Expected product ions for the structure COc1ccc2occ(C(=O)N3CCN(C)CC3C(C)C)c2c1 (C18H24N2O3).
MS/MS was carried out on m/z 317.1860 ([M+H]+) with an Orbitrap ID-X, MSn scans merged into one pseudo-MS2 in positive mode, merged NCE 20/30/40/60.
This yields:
50.0151;2.7%
65.0385;7.8%
76.0307;7.4%
82.0049;3.1%
104.0256;2.2%
119.0492;14.6%
141.1387;5.1%
147.0442;25.5%
160.0156;10.4%
175.0391;100.0%
218.0814;3.0%
317.1860;20.1%
